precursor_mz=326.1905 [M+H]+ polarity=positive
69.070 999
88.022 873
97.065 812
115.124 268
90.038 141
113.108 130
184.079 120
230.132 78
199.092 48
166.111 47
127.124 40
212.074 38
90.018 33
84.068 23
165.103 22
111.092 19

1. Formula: C16H27N3O2S
2. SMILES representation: CCN1CCN(C(=O)C2CSCN2C(=O)C2CCCC2)CC1
3. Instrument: Bruker timsTOF Pro 2
4. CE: 40 eV
5. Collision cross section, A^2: 174.3
